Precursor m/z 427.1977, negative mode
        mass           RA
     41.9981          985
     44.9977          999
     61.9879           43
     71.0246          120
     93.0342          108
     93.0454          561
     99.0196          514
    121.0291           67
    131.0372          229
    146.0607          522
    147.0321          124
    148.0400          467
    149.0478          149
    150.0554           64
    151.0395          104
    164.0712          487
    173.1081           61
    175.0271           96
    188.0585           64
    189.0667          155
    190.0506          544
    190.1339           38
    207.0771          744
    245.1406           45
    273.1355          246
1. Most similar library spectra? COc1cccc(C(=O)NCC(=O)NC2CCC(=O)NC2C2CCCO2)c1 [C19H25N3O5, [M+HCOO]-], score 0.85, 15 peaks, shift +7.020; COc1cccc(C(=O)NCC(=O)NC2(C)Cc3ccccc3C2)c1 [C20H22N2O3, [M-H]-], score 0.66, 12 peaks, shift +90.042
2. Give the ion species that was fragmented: [M+HCOO]-
3. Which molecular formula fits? C21H26N4O3
4. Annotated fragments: 207.0771 C10H11N2O3-; 190.0506 C10H8NO3-; 146.0607 C9H8NO-; 93.0454 C5H5N2-; 41.9981 CNO-
5. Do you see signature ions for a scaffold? 41.9981 = cyanate
6. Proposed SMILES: COc1cccc(C(=O)NCC(=O)NCC2CCN(c3ccncc3)CC2)c1
7. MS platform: Orbitrap ID-X
8. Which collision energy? 60% (normalized)
